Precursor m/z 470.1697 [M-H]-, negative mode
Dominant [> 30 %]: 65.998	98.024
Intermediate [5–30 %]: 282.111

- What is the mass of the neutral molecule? 471.1770
- Neutral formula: C25H24F3N3O3
- Fragment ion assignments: 282.111 C15H15F3NO-, 98.024 C4H4NO2-, 65.998 C3NO-
- Which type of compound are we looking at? Quinolines and derivatives / Phenylquinolines
- What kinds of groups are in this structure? ester, ketone, methoxy, aniline nitrogen, benzene ring, pyridine, trifluoromethyl
- Connectivity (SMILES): C1C(=O)C2=C(CC1(C)C)N(c1cccc(C(F)(F)F)c1)C(N)=C(C(=O)OC)C2c1cccnc1
- MS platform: Orbitrap ID-X
- CE: NCE 60%
